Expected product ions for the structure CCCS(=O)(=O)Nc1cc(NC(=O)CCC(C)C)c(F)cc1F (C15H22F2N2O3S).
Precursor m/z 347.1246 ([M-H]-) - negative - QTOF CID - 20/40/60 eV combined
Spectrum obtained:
74.004 = 4
101.014 = 3
122.029 = 11
142.011 = 13
143.043 = 7
149.016 = 14
150.037 = 4
157.041 = 3
193.091 = 4
200.096 = 4
213.097 = 9
220.102 = 8
221.109 = 5
240.108 = 11
241.117 = 12
347.125 = 100
